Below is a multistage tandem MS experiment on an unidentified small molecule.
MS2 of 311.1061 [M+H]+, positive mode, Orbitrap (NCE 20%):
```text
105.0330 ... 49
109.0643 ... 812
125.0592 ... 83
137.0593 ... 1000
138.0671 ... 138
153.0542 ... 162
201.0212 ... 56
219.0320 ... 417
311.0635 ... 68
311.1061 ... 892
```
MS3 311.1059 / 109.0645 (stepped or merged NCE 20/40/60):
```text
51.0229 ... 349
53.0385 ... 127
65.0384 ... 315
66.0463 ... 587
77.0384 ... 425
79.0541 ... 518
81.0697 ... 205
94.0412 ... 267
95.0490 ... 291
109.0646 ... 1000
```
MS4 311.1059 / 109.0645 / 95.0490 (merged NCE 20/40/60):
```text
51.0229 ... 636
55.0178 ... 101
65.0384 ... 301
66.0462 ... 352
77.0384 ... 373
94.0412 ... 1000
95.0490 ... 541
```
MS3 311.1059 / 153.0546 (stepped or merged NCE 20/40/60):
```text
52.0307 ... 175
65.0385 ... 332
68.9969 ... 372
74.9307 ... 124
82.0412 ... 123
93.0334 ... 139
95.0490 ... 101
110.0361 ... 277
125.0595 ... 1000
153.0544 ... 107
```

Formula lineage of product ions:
C14H19N2O4S+, minus C7H10N2O3S gives C7H9O+, minus CH2 gives C6H7O+
FORMULA: C14H18N2O4S
SMILES: CCCc1nccn1S(=O)(=O)c1cc(OC)ccc1OC
